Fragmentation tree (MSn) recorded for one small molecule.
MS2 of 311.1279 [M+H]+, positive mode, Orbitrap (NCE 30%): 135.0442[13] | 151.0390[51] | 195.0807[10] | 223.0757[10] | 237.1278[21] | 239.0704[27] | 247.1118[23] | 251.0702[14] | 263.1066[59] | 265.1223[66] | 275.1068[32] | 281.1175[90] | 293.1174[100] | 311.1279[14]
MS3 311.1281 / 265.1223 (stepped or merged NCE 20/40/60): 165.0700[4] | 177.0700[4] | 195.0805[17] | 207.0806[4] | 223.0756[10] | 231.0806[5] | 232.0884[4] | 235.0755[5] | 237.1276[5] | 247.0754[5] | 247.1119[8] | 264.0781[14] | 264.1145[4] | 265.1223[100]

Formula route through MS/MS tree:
C19H19O4+, minus CH2O2 gives C18H17O2+
Formula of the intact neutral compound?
C19H18O4
What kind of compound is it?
Phenanthrenes and derivatives / Phenanthrols
SMILES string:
C1(O)c2ccc3c(c2C(=O)c2cccc(O)c21)C(O)CC(C)C3
